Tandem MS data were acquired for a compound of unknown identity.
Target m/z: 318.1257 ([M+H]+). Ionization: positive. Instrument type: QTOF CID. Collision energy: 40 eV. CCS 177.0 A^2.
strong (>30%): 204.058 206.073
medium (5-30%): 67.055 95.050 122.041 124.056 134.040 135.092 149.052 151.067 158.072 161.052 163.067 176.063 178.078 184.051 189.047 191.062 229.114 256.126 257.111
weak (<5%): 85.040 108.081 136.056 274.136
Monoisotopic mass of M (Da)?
317.1176
What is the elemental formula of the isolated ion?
C16H17FN3O3+
Interpreted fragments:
257.111 C15H14FN2O+, 206.073 C10H9FN3O+, 204.058 C10H7FN3O+, 178.078 C9H9FN3+, 161.052 C9H6FN2+
Q: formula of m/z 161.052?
C9H6FN2+
Which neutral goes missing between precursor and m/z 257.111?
CH3NO2
What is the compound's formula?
C16H16FN3O3
Ring/double-bond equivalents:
10
Substructure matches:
carboxylic acid, amide, benzene ring, pyrazole, aryl fluoride
Output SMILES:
O=C(O)C1(C(=O)Nc2cnn(-c3ccccc3F)c2)CCCC1
